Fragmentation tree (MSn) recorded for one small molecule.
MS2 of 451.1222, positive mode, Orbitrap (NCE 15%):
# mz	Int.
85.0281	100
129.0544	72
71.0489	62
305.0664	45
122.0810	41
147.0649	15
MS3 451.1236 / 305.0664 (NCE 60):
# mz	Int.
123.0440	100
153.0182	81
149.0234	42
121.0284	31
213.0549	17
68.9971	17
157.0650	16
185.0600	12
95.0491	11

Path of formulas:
C21H23O11+, minus C6H10O4 gives C15H13O7+
ADDUCT	[M+H]+
FORMULA	C21H22O11
CLASS	Flavonoids / Flavonoid glycosides
NAME	Astilbin
SMILES	CC1OC(OC2C(=O)c3c(O)cc(O)cc3OC2c2ccc(O)c(O)c2)C(O)C(O)C1O
